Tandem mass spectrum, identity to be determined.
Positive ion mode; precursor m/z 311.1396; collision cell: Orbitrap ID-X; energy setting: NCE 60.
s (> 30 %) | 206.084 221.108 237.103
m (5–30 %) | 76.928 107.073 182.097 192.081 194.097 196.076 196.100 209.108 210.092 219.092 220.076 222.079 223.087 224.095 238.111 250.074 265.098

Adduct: [M+H]+
Neutral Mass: 310.1317
Precursor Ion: C18H19N2O3+
Fragments: 238.111 C15H14N2O+, 237.103 C15H13N2O+, 224.095 C14H12N2O+, 223.087 C14H11N2O+, 221.108 C15H13N2+, 220.076 C15H10NO+, 209.108 C14H13N2+, 206.084 C14H10N2+
Neutral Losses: C3H6O2 (C3H6O2 (methyl acetate or propionic acid)) to 237.103; C4H8O2 (C4H8O2) to 223.087
Formula: C18H18N2O3
Rdbe: 11
Groups: ester; lactam; benzene ring
Name: VEGF Receptor 2 Kinase Inhibitor I
Smiles: CCOC(=O)c1c(C)[nH]c(C=C2C(=O)Nc3ccccc32)c1C
